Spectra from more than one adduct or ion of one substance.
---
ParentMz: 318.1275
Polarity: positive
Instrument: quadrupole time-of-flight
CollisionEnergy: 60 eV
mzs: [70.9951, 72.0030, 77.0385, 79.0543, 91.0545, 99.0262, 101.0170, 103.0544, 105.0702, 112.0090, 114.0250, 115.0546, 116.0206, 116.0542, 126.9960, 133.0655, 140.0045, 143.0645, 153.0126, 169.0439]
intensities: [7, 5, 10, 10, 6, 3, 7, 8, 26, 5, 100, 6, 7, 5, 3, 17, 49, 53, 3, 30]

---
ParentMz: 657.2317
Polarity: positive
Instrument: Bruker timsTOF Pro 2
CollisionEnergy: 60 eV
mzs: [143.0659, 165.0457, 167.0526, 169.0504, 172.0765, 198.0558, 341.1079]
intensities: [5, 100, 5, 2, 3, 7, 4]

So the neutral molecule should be 317.1202 from 318.1275 as [M+H]+; 317.1212 from 657.2317 as [2M+Na]+.
Question: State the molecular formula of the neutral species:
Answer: C16H19N3O2S
Question: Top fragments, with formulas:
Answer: from the [2M+Na]+ precursor, 165.0457 C6H10N2NaS+
Question: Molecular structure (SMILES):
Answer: CCCc1csc(NC(=O)NC2c3ccccc3CC2O)n1
